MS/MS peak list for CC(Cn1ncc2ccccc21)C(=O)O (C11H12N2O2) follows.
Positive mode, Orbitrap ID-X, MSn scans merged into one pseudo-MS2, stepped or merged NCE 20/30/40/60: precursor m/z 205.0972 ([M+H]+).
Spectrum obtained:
187.086  100 <C11H11N2O+> | 131.060  90 <C8H7N2+> | 69.033  87 <C4H5O+> |
95.049  36 | 103.054  31 | 205.097  25 <C11H13N2O2+> |
41.038  24 <C3H5+> | 51.023  23 <C4H3+> | 77.038  20 <C6H5+> |
104.049  15 | 105.045  7 | 159.092  7 <C10H11N2+>
